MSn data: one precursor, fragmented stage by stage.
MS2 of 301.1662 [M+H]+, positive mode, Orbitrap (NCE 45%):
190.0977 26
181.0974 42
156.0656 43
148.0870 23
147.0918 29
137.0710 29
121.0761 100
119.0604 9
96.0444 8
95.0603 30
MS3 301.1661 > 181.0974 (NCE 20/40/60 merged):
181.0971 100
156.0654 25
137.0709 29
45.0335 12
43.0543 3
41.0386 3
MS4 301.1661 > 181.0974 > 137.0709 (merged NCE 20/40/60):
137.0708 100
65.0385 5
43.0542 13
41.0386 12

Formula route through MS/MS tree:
C16H21N4O2+ -(C7H8N2)-> C9H13N2O2+ -(C2H4O)-> C7H9N2O+
Formula: C16H20N4O2
Smiles: CC(C)c1cc(C(=O)N2CCN(c3ccccn3)CC2)no1
